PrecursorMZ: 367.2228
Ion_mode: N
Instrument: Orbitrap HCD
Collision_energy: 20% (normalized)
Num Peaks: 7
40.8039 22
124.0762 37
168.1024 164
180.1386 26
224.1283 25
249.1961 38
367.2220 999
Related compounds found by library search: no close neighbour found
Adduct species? [M-H]-
Neutral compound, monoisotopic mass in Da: 368.2311
Assigned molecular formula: C19H32N2O5
State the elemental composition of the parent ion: C19H31N2O5-
Proposed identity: Perindopril
Give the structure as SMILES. CCCC(NC(C)C(=O)N1C(C(=O)O)CC2CCCCC21)C(=O)OCC
